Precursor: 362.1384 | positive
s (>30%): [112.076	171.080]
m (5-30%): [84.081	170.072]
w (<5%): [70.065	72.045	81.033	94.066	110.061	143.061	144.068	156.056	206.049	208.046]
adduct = [M+H]+
formula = C17H20ClN5O2
fragments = 206.049 C10H9ClN3+, 156.056 C9H6N3+, 112.076 C6H10NO+, 110.061 C6H8NO+, 84.081 C5H10N+
smiles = Cc1cc(C)n(-c2ccc(Cl)c(C(=O)NC3CCN(C)C(=O)C3)n2)n1
instrument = Bruker timsTOF Pro 2
collision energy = 60 eV
ccs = 178.5
